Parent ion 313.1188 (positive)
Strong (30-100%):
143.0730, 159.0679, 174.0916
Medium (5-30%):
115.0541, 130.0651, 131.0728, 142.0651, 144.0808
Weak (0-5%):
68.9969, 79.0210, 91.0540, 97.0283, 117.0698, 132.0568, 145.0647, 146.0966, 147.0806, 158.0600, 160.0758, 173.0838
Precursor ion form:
[M+H]+
Mass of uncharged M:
312.1110
Suggest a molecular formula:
C17H16N2O4
Annotated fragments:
174.0916 C11H12NO+, 159.0679 C10H9NO+, 143.0730 C10H9N+
Which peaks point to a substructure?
130.0651 = indolylmethyl (quinolinium)
Assigned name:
Piromelatine
Report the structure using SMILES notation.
COc1ccc2[nH]cc(CCNC(=O)c3cc(=O)cco3)c2c1
Instrument:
Orbitrap ID-X
Collision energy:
NCE 60
